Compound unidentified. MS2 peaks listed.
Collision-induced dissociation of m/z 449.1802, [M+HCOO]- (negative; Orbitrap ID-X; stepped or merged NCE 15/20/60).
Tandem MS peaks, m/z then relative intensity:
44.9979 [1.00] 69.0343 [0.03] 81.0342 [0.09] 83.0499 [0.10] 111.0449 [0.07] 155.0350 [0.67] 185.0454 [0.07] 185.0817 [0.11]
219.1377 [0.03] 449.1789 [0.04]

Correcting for [M+HCOO]-, the parent compound comes out at 449.1802 - 44.9982 = 404.1820 Da.
5 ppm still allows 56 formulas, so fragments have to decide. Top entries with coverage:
C21H31F3S2 +0.2 ppm, 100%
C19H28N6S2 +0.8 ppm, 100%
C20H27F3O5 +2.3 ppm, 100%
C18H24N6O5 +2.9 ppm, 100%
C22H28O7 -3.7 ppm, 100%
Candidate C22H28O7 preferred (-3.7 ppm, RDBE 9); candidates such as C21H31F3S2 achieve the same coverage only with more heteroatom kinds.
Given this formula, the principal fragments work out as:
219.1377 C14H19O2-, loss of C9H10O7
155.0350 C7H7O4-, loss of C16H22O5
111.0449 C6H7O2-, loss of C17H22O7
83.0499 C5H7O-, loss of C18H22O8
81.0342 C5H5O-, loss of C18H24O8
44.9979 CHO2-, loss of C22H28O7
Fragment-to-structure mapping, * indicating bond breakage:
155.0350 *OC(=O)C=CC=CC(=O)OC
111.0449 *C=CC=CC(=O)OC
What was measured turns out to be COC(=O)C=CC=CC(=O)OC1C=C2COC(=O)C2(O)C2(C)CCCC(C)(C)C12, i.e. C22H28O7.
